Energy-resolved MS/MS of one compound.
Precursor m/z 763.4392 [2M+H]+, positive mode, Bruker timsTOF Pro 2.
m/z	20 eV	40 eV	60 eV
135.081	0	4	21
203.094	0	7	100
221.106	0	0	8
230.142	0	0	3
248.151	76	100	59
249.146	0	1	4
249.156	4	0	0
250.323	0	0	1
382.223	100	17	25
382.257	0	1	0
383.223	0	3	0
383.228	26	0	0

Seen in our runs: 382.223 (C21H28N5O2+) tops the low-energy scan, 203.094 (C10H11N4O+) tops the high-energy scan.
- What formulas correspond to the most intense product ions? 382.223 C21H28N5O2+; 248.151 C12H18N5O+; 203.094 C10H11N4O+; 135.081 C9H11O+
- What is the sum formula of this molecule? C21H27N5O2
- Deduced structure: O(C)c1cccc(C(C)N(CC)C(=O)c2cc(-c3c(C)nn(C)c3C)n[nH]2)c1
